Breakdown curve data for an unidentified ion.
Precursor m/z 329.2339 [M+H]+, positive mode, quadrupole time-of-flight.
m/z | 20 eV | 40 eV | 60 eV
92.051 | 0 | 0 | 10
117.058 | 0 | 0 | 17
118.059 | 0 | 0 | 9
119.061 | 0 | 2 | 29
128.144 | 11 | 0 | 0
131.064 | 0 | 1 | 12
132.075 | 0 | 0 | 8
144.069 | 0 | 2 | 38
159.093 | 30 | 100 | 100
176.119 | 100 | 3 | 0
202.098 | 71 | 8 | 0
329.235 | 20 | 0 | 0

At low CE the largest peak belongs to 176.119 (C10H14N3+); by high CE, 159.093 (C10H11N2+) is largest.
Q: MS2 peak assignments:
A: 202.098 C11H12N3O+, 176.119 C10H14N3+, 159.093 C10H11N2+, 144.069 C9H8N2+, 128.144 C8H18N+, 119.061 C7H7N2+
Q: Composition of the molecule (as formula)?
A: C19H28N4O
Q: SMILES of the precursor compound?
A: CCC1CCC(NC(=O)NCCc2nn(C)c3ccccc23)CC1
